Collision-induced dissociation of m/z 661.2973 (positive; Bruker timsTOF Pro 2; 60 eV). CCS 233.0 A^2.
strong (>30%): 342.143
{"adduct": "[2M+Na]+", "formula": "C16H21N3O4", "fragments": "342.143 C16H21N3NaO4+"}
